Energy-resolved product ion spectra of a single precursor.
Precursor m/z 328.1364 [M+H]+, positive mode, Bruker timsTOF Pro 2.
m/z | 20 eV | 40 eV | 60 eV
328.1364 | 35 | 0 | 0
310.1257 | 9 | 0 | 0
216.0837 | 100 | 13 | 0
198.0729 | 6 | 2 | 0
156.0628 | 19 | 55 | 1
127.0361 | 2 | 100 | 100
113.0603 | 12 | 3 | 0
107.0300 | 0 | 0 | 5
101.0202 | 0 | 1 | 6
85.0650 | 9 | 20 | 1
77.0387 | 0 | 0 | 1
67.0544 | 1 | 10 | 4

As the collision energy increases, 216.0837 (C10H12F2NO2+) gives way to 127.0361 (C7H5F2+) as the dominant ion.
Fragment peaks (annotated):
216.0837 C10H12F2NO2+, 156.0628 C8H8F2N+, 127.0361 C7H5F2+, 113.0603 C6H9O2+, 85.0650 C5H9O+, 67.0544 C5H7+
Which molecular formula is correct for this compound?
C16H19F2NO4
Structural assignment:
O=C(O)CCN(Cc1cccc(F)c1F)C(=O)C1CCCOC1
